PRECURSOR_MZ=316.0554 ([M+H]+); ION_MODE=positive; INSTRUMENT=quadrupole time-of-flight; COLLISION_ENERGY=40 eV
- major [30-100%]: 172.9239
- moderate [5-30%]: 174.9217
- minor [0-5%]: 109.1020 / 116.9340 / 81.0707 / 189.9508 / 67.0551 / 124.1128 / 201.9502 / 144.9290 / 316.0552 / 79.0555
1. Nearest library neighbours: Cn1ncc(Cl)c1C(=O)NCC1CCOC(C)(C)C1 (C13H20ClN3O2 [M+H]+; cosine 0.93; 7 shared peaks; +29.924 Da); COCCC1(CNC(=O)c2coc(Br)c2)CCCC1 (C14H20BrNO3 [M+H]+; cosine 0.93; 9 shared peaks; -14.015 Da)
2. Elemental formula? C13H18BrNO3
3. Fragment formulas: 172.9239 C5H2BrO2+, 109.1020 C8H13+
4. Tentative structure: O=C(c1cc(Br)co1)N1CCCC(CCO)CC1
